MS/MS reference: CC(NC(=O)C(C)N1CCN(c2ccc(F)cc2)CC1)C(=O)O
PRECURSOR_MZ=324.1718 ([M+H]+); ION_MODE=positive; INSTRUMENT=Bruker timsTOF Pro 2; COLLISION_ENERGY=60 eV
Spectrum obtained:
mz,Int.,ion
84.0810,40,C5H10N+
95.0293,35,C6H4F+
109.0450,10,C7H6F+
122.0403,100,C7H5FN+
124.0560,5,C7H7FN+
135.0483,10,C8H6FN+
136.0559,13,C8H7FN+
138.0718,28,C8H9FN+
148.0558,5,C9H7FN+
149.0574,8,
150.0716,35,C9H9FN+
163.0680,12,C9H8FN2+
164.0873,6,C10H11FN+
177.0824,11,C10H10FN2+
178.0901,27,C10H11FN2+
192.1059,8,C11H13FN2+
CCS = 179.1
